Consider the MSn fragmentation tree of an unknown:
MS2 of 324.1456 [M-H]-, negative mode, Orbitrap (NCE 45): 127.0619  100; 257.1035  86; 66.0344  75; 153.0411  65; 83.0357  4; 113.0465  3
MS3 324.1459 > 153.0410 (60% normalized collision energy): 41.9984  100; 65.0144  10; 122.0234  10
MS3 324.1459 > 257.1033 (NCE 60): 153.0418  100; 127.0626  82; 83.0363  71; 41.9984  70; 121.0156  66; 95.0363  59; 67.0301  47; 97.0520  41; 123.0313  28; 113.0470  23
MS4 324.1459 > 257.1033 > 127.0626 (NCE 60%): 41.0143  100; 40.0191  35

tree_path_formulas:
C17H18N5O2- -(C12H13N)-> C5H5N4O2-
C17H18N5O2- -(C4H5N)-> C13H13N4O2- -(C9H6O)-> C4H7N4O-
FORMULA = C17H19N5O2
SMILES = COCc1nc(NC(=O)CC(c2ccccc2)n2cccc2)n[nH]1
